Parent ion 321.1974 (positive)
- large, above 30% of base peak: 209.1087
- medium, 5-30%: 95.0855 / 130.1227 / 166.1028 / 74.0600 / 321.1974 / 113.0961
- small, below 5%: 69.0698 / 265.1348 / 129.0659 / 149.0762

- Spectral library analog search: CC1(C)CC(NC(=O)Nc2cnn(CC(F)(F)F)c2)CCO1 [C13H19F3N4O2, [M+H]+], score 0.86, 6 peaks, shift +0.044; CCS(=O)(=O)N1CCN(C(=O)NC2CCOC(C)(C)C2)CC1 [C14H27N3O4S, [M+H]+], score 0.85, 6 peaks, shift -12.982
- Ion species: [M+H]+
- Candidate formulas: C18H25FN2O2 (+0.4 ppm), C20H29ClO (-1.8 ppm), C13H26ClFN6 (+3.0 ppm), C21H24N2O (+3.9 ppm); 10 CHNOPSFCl formulas within 5 ppm
- Determine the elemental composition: C18H25FN2O2
- Interpreted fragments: 209.1087 C11H14FN2O+; 166.1028 C10H13FN+; 130.1227 C7H16NO+; 95.0855 C7H11+; 74.0600 C3H8NO+
- What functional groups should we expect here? urea; benzene ring; aryl fluoride
- Molecular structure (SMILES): CC1(C)CC(NC(=O)NCC2(c3ccc(F)cc3)CC2)CCO1
- Putative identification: 1-(2,2-dimethyloxan-4-yl)-3-{[1-(4-fluorophenyl)cyclopropyl]methyl}urea
- MS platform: Orbitrap ID-X
- Energy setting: NCE 15%
